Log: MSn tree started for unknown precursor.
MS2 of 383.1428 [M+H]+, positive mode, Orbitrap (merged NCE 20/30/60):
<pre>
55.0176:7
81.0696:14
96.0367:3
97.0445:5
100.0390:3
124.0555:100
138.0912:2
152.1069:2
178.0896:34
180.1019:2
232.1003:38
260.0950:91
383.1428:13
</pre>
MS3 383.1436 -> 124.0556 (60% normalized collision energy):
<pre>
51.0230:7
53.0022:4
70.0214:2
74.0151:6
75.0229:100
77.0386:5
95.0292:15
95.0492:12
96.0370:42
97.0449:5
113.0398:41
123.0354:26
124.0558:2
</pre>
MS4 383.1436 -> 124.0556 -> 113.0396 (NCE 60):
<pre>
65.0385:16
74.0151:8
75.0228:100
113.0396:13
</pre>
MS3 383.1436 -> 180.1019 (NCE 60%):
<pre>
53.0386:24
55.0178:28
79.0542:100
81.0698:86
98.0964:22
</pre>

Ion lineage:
C18H24FN2O4S+ -(C11H17NO4S)-> C7H7FN+
C18H24FN2O4S+ -(C8H10FNO2S)-> C10H14NO2+
Q: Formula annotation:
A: C18H23FN2O4S
Q: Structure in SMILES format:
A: CS(=O)(=O)CC1CCCN(C(=O)C2CC(=O)N(c3cccc(F)c3)C2)C1
